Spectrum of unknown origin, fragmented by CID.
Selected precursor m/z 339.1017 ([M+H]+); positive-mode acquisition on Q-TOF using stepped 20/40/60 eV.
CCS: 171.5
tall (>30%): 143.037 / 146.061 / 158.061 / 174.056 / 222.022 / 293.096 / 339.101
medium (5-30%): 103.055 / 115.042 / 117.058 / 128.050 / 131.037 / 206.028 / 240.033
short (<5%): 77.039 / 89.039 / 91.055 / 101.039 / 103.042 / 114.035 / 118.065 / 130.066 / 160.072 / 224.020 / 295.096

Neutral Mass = 338.0936
Precursor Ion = C15H19N2O5S+
Fragments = 293.096 C14H17N2O3S+, 222.022 C10H8NO3S+, 158.061 C10H8NO+, 146.061 C9H8NO+, 115.042 C8H5N+
Neutral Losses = CH2O2 (formic acid (or H2O + CO)) to 293.096
Diagnostic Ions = 77.039 = phenyl
Formula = C15H18N2O5S
Smiles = c1(OC)ccc(S(=O)(=O)NC(CCC)C(=O)O)c2ncccc12
